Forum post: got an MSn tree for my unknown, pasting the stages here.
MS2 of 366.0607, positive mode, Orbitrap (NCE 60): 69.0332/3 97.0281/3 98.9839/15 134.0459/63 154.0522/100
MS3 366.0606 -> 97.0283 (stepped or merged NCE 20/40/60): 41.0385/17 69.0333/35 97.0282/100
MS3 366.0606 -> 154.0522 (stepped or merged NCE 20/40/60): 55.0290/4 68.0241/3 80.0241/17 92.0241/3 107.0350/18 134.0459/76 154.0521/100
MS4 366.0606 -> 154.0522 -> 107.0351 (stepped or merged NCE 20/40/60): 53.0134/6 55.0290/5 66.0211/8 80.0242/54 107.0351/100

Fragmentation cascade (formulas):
C10H14FN5O7P+ -(C5H9FN5O5P)-> C5H5O2+
C10H14FN5O7P+ -(C5H9O7P)-> C5H5FN5+ -(CH2FN)-> C4H3N4+
1. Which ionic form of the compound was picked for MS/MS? [M+H]+
2. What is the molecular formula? C10H13FN5O7P
3. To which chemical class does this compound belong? Purine nucleotides / Purine ribonucleotides
4. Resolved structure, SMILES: Nc1nc(F)nc2c1ncn2C1OC(COP(=O)(O)O)C(O)C1O
5. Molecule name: fludarabine phosphate
